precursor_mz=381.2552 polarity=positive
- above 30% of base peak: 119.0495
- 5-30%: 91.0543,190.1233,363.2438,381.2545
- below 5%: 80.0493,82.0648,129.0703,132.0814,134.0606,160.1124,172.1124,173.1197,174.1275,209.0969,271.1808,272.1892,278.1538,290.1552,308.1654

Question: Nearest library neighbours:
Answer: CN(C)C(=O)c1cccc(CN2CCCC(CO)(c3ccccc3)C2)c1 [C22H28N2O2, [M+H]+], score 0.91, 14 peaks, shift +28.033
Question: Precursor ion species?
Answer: [M+H]+
Question: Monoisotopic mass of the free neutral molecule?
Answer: 380.2464
Question: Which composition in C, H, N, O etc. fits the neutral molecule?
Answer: C24H32N2O2
Question: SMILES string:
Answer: CC(C)CNC(=O)c1cccc(CN2CCCC(CO)(c3ccccc3)C2)c1
Question: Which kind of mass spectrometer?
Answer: Bruker timsTOF Pro 2
Question: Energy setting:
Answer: 40 eV
Question: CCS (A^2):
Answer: 199.9
